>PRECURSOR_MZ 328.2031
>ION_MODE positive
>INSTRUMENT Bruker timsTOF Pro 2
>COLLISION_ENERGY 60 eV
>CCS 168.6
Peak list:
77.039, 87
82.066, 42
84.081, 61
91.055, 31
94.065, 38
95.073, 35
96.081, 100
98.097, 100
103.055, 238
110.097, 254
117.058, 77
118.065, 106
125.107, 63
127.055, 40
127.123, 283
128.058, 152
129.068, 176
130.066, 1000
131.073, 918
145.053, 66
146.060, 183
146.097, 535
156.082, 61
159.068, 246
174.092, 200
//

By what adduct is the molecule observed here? [M+H]+. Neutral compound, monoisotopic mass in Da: 327.1947. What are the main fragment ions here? 146.097 C10H12N+; 131.073 C9H9N+; 130.066 C9H8N+; 127.123 C7H15N2+; 110.097 C7H12N+. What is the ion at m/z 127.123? C7H15N2+. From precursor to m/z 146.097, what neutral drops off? C9H14N2O2. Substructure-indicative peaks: 130.066 = indolylmethyl (quinolinium); 77.039 = phenyl. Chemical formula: C19H25N3O2. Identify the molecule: rac-1-[(3aR,6aR)-1-methyl-octahydropyrrolo[3,4-b]pyrrol-5-yl]-2-(4-ethoxy-1H-indol-3-yl)ethan-1-one. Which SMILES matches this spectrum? CCOc1cccc2[nH]cc(CC(=O)N3CC4CCN(C)C4C3)c12.
